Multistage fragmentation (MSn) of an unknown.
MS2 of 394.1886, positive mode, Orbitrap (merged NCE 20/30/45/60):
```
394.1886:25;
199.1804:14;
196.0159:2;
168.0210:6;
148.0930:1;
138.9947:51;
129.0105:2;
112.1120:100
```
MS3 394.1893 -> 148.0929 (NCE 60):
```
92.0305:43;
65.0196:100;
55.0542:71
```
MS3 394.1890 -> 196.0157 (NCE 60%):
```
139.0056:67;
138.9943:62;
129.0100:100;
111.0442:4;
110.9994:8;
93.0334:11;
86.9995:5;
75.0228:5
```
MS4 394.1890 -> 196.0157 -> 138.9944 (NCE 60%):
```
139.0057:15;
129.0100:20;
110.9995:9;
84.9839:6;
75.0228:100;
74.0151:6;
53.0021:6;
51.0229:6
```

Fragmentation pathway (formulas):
C20H29ClN3O3+ -(C11H22N2O)-> C9H7ClNO2+ -(C2H3NO)-> C7H4ClO+
What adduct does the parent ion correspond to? [M+H]+. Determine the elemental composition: C20H28ClN3O3. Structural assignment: O=C(NCC(=O)N1CCC(CCN2CCOCC2)CC1)c1cccc(Cl)c1.
